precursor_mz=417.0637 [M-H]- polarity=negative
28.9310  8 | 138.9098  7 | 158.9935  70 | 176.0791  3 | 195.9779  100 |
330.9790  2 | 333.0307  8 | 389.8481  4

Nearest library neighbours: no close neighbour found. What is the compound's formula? C18H15ClF4N2O3. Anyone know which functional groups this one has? amide; benzene ring; pyridine; trifluoromethyl; aryl fluoride; aryl chloride. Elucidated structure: O=C(Cn1cc(C(F)(F)F)cc(Cl)c1=O)NC1CCCOc2ccc(F)cc21. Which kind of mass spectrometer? Bruker timsTOF Pro 2. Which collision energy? 60 eV. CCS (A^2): 211.3.
